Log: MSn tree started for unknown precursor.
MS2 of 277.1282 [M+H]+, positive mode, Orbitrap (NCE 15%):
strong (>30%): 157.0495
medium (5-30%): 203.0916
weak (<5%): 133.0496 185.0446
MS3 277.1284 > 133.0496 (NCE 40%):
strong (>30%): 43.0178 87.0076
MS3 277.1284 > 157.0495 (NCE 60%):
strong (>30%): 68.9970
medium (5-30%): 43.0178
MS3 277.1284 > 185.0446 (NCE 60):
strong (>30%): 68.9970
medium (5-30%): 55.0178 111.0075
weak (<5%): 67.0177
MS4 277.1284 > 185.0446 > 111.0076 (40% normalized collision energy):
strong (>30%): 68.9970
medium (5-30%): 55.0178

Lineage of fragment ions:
C12H21O7+ -(C7H12O3)-> C5H9O4+
C12H21O7+ -(C5H12O3)-> C7H9O4+
C12H21O7+ -(C4H12O2)-> C8H9O5+ -(C3H6O2)-> C5H3O3+
1. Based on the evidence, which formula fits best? C12H20O7
2. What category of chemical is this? Tricarboxylic acids and derivatives
3. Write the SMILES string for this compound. CCOC(=O)CC(O)(CC(=O)OCC)C(=O)OCC
4. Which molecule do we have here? Triethyl
